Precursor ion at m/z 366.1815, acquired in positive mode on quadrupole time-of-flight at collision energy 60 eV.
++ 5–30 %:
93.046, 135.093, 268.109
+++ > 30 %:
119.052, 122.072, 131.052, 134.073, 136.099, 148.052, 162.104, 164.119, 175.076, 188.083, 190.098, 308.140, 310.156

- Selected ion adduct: [M+H]+
- Formula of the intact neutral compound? C21H23N3O3
- Detected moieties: amide; aniline nitrogen; benzene ring; pyridine; pyrrolidine
- Putative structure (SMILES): O=C(Nc1ccc(N2CCCC2)nc1)C1CC1c1ccc2c(c1)OCCO2
